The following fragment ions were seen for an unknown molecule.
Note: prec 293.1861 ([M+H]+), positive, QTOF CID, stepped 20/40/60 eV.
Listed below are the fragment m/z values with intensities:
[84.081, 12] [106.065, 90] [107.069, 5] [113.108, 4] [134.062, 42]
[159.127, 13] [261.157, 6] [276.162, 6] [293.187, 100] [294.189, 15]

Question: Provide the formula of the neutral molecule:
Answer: C16H24N2O3
Question: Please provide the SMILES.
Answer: COCC1CN(Cc2ccc(C(N)=O)cc2)CC(C)(C)O1
